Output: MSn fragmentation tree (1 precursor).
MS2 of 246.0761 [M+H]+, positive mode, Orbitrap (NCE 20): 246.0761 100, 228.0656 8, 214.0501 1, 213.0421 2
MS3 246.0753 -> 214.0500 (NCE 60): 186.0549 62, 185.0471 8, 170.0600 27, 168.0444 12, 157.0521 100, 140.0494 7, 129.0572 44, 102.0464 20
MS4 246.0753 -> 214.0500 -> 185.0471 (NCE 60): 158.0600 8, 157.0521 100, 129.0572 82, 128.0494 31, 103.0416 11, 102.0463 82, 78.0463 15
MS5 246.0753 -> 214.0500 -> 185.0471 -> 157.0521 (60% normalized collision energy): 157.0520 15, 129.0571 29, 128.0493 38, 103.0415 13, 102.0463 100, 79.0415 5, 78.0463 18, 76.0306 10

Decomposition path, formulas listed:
C13H12NO4+ -(CH4O)-> C12H8NO3+ -(CHO)-> C11H7NO2+ -(CO)-> C10H7NO+
Question: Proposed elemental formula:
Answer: C13H11NO4
Question: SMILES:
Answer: COc1ccccc1-n1cc(C(=O)O)ccc1=O
Question: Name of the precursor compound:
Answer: 1-(2-methoxyphenyl)-6-oxo-1,6-dihydropyridine-3-carboxylic acid
